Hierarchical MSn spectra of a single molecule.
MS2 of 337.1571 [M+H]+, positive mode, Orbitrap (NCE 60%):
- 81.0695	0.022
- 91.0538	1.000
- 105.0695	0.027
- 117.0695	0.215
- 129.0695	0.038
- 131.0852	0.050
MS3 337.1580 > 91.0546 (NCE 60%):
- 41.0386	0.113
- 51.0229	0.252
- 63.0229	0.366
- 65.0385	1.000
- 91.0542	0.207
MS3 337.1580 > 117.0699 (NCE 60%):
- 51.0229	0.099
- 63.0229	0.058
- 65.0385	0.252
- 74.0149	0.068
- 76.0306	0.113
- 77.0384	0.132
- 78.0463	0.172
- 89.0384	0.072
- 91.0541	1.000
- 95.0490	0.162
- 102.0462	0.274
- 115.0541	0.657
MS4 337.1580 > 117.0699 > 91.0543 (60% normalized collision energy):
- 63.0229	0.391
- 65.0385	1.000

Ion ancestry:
C17H25N2O3S+ -(C10H18N2O3S)-> C7H7+
C17H25N2O3S+ -(C8H16N2O3S)-> C9H9+ -(C2H2)-> C7H7+
Q: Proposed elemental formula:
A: C17H24N2O3S
Q: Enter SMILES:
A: O=C(NC1CCS(=O)(=O)C1)N1CCC(Cc2ccccc2)CC1
